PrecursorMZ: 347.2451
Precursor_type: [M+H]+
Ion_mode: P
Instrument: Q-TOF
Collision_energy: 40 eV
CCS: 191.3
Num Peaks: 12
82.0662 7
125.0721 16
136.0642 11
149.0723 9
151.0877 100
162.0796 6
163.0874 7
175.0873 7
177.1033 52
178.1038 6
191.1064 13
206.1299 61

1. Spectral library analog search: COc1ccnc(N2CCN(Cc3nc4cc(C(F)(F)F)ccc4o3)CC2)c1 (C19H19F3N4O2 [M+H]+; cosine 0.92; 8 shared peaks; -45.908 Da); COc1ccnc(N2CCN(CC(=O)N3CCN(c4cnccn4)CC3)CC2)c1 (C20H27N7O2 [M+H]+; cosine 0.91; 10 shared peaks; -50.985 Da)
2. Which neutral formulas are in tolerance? C17H35N2O3P (-2.0 ppm), C19H30N4O2 (+2.7 ppm), C14H28F2N8 (-7.7 ppm), C24H30N2 (-8.9 ppm), C17H29F3N4 (+9.8 ppm); 16 CHNOPSFCl formulas within 10 ppm
3. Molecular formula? C19H30N4O2
4. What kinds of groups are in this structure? amide, methoxy, tertiary amine, pyridine, piperidine, piperazine
5. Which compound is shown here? 1-(3,5-dimethylpiperidin-1-yl)-2-[4-(5-methoxypyridin-2-yl)piperazin-1-yl]ethan-1-one
6. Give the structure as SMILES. COc1ccc(N2CCN(CC(=O)N3CC(C)CC(C)C3)CC2)nc1
